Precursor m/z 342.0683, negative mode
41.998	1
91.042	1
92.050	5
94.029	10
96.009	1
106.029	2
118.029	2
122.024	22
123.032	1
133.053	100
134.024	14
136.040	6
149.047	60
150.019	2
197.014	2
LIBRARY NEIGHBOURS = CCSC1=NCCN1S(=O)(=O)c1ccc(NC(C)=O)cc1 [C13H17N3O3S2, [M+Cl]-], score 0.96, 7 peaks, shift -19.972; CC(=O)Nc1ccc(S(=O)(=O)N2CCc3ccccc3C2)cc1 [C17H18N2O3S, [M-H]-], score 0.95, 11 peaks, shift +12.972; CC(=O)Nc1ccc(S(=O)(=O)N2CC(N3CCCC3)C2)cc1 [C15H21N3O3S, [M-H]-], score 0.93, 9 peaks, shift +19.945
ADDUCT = [M+Cl]-
NEUTRAL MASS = 307.0991
CANDIDATE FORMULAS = C14H17N3O3S (-0.5 ppm), C12H19FNO5P (+1.3 ppm), C17H13F4N (+1.6 ppm), C8H18N7O2PS (+2.8 ppm), C9H17F4N3O2S (+3.7 ppm); 24 CHNOPSFCl formulas within 5 ppm
FORMULA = C14H17N3O3S
FRAGMENTS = 92.050 C6H6N-
GROUPS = amide, benzene ring, imidazole
SMILES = N(C(C)=O)c1ccc(S(=O)(=O)n2cc(C)nc2CC)cc1
INSTRUMENT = Orbitrap ID-X
COLLISION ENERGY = NCE 60
